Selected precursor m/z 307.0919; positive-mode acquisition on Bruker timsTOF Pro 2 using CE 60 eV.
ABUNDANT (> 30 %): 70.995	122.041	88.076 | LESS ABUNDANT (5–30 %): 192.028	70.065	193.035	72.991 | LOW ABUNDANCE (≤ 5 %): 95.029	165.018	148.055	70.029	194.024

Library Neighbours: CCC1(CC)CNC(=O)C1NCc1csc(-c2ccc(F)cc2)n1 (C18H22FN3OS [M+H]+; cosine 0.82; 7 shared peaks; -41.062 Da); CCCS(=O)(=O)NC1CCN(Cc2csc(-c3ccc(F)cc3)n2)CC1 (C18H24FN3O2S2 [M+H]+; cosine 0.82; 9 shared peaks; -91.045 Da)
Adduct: [M+H]+
Candidate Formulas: C10H18F4N2S2 (-0.4 ppm), C15H15FN2O2S (+2.6 ppm), C10H15F5N2OS (+6.9 ppm); 61 CHNOPSFCl formulas within 10 ppm
Formula: C15H15FN2O2S
Rdbe: 9
Smiles: O=C(Cc1csc(-c2cccc(F)c2)n1)N1CCOCC1
